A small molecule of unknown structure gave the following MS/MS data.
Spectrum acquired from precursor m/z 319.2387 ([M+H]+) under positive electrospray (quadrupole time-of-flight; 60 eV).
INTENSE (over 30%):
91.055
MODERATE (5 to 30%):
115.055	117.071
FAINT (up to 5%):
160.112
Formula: C19H30N2O2
Smiles: COCC(Cc1ccccc1)N(C)CC(=O)NC1CCCCC1
